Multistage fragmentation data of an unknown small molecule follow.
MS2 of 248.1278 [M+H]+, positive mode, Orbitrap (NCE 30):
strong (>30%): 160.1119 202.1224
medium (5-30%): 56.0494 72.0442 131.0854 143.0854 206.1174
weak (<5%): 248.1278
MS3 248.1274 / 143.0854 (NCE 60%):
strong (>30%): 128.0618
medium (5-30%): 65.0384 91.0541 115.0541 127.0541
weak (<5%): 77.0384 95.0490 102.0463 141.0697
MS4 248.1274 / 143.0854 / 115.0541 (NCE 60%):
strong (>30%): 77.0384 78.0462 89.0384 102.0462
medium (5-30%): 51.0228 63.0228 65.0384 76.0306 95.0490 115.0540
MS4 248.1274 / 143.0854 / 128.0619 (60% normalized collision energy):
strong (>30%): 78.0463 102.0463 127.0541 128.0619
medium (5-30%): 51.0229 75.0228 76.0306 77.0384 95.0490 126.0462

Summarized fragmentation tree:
C14H18NO3+, minus C3H7NO3 gives C11H11+, minus C2H4 gives C9H7+
C14H18NO3+, minus C3H7NO3 gives C11H11+, minus CH3 gives C10H8+
Q: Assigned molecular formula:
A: C14H17NO3
Q: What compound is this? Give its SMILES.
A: CC(=O)N1CCC(C(=O)O)(c2ccccc2)CC1
